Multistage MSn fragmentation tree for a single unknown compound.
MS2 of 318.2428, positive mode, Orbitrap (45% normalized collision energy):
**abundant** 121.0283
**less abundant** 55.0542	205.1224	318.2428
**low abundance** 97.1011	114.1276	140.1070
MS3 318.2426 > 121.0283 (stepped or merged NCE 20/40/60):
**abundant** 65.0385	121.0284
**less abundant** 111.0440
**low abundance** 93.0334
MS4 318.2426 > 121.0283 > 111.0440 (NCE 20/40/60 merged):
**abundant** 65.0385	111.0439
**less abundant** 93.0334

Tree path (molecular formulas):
C20H32NO2+ -(C13H27N)-> C7H5O2+
{"adduct": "[M+H]+", "formula": "C20H31NO2", "smiles": "CCCCCCOc1ccc(C(=O)N2CC(C)CC(C)C2)cc1"}
